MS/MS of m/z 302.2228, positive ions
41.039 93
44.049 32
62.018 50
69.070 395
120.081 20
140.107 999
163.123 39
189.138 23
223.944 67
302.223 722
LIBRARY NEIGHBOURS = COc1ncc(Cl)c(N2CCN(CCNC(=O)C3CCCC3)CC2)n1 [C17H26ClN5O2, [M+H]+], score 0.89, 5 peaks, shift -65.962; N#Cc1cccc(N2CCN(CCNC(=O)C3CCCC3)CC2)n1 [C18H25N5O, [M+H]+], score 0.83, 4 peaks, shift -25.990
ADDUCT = [M+H]+
CANDIDATE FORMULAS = C18H27N3O (+0.4 ppm), C8H25F2N9O (+1.7 ppm), C15H28FN3O2 (-3.4 ppm); 4 CHNOPSFCl formulas within 5 ppm
FORMULA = C18H27N3O
SMILES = O=C(NCCN1CCN(c2ccccc2)CC1)C1CCCC1
INSTRUMENT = Orbitrap ID-X, MSn scans merged into one pseudo-MS2
COLLISION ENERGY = merged NCE 20/30/40/60
